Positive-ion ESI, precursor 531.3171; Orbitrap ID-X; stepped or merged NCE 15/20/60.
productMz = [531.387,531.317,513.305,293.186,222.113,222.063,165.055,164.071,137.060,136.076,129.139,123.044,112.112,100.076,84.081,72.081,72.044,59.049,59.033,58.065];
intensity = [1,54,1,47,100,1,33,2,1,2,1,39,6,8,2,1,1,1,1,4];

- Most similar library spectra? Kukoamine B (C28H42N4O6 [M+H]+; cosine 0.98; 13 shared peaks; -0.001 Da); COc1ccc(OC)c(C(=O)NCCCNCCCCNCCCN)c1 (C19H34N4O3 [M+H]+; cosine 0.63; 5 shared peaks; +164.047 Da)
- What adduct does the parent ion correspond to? [M+H]+
- Which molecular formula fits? C28H42N4O6
- Write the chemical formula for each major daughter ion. 293.186 C16H25N2O3+; 222.113 C12H16NO3+; 123.044 C7H7O2+
- Chemical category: Benzenoids > Phenols
- Deduced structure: O=C(CCc1ccc(O)c(O)c1)NCCCNCCCCNCCCNC(=O)CCc1ccc(O)c(O)c1
- What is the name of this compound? Kukoamine A
